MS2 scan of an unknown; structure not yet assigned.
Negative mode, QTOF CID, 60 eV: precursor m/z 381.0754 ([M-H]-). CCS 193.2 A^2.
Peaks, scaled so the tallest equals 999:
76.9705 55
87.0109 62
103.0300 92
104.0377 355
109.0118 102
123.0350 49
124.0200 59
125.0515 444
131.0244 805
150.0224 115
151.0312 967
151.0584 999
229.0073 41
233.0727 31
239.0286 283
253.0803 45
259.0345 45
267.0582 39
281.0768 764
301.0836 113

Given [M-H]-, one obtains M = 381.0754 + 1.0073 = 382.0827 Da.
Candidate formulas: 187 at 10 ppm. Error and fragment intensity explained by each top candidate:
C17H11FN6O4 +0.2 ppm, 99%
C18H15N4O4P -1.1 ppm, 99%
C17H19FN2O3S2 +1.5 ppm, 99%
Fragment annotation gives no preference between C17H19FN2O3S2 and C17H11FN6O4; C17H19FN2O3S2 is the formula (+1.5 ppm, RDBE 9).
Main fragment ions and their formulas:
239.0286 C13H7N2OS-, loss of C4H11FO2S
151.0584 C9H11S-, loss of C8H7FN2O3S
151.0312 C7H4FN2O-, loss of C10H14O2S2
131.0244 C7H3N2O-, loss of C10H15FO2S2
125.0515 C6H6FN2-, loss of C11H12O3S2
109.0118 C6H5S-, loss of C11H13FN2O3S
104.0377 C6H4N2-, loss of C11H14FO3S2
103.0300 C6H3N2-, loss of C11H15FO3S2
76.9705 CHO2S-, loss of C16H17FN2OS
Candidate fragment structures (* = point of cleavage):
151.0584 *c1cc2c(s1)CCC(C)C2
151.0312 *Nc1cc(NC(*)=O)ccc1F
125.0515 *Nc1ccc(F)c(N*)c1
76.9705 *S(C)(=O)=O
We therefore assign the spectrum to CC1CCc2sc(C(=O)Nc3ccc(F)c(NS(C)(=O)=O)c3)cc2C1, a compound of formula C17H19FN2O3S2.
